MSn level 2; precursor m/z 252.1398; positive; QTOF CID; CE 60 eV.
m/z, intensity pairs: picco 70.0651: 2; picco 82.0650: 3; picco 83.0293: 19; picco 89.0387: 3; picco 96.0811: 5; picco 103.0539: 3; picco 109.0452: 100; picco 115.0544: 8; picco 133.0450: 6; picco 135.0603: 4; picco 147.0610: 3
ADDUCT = [M+H]+
NEUTRAL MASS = 251.1322
FRAGMENTS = 133.0450 C9H6F+, 115.0544 C9H7+, 109.0452 C7H6F+
FORMULA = C14H18FNO2
RDBE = 6
SMILES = O=C(O)CN1CCC(Cc2ccc(F)cc2)CC1
